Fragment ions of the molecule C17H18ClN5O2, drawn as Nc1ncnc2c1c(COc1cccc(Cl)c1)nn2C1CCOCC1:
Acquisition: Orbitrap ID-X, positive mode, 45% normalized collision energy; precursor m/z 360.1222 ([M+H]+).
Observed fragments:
83.0488 7
85.0645 5
120.0554 4
148.0616 53
149.0694 100
150.0772 13
162.0773 7
174.0776 4
202.1088 57
232.1196 27
233.1275 32
276.0652 6
